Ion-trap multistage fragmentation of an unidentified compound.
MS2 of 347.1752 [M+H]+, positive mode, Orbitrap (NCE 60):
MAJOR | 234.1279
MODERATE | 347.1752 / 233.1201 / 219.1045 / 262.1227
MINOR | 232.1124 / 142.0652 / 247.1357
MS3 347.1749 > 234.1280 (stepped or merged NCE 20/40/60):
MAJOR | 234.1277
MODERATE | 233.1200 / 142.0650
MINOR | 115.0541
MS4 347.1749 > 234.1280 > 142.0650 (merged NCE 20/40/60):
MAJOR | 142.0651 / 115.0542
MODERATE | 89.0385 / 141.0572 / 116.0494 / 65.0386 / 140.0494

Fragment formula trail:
C22H23N2O2+ -(C5H7NO2)-> C17H16N+ -(C7H8)-> C10H8N+
{"formula": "C22H22N2O2", "smiles": "Cc1ccc(-c2cc(C(=O)N3CCOCC3)c3cccc(C)c3n2)cc1", "name": "8-methyl-2-(4-methylphenyl)-4-(4-morpholinylcarbonyl)quinoline"}
